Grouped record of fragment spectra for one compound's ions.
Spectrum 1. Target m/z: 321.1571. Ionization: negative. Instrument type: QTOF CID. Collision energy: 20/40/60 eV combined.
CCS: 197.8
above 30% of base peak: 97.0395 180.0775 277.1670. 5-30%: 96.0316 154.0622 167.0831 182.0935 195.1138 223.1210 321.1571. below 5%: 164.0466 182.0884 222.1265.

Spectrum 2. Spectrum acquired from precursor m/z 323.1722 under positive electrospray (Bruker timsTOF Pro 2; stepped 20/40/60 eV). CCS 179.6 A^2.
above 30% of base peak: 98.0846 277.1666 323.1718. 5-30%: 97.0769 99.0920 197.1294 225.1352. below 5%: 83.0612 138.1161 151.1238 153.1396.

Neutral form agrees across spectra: 322.1644 from 321.1571 as [M-H]-, 322.1649 from 323.1722 as [M+H]+.
{"formula": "C15H22N4O4", "fragments": "from the [M+H]+ precursor, 277.1666 C14H21N4O2+; 225.1352 C10H17N4O2+; 197.1294 C10H17N2O2+; 99.0920 C5H11N2+; 98.0846 C5H10N2+", "smiles": "Cc1cc(NC(=O)CN2CCN(C(C(=O)O)C3CC3)CC2)no1"}
